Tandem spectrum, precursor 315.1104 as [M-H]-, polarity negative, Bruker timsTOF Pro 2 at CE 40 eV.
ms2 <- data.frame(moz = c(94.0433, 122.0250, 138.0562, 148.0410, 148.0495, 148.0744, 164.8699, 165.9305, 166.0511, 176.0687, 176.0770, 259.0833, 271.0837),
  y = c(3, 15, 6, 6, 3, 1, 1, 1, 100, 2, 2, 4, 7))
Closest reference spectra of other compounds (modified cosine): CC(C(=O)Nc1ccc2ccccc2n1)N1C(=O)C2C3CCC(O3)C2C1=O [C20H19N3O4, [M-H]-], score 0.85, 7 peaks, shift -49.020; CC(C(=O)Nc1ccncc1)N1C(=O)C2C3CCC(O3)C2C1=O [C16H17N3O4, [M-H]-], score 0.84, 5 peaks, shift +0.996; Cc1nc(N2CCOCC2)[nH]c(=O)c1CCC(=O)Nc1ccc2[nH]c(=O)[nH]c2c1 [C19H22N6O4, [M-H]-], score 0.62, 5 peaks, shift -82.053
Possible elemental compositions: C15H16N4O4 (+1.6 ppm), C11H20F3N2O3P (+4.2 ppm), C11H24O8S (-4.8 ppm), C10H22FN2O6P (-7.2 ppm), C12H26ClO5P (-9.4 ppm); 50 CHNOPSFCl formulas within 10 ppm
Top-ranked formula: C15H16N4O4
Deduce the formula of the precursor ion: C15H15N4O4-
Best-matching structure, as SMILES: CC(C(=O)Nc1cncnc1)N1C(=O)C2C3CCC(O3)C2C1=O
Q: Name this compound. 2-{3,5-dioxo-10-oxa-4-azatricyclo[5.2.1.0,2,6]decan-4-yl}-N-(pyrimidin-5-yl)propanamide
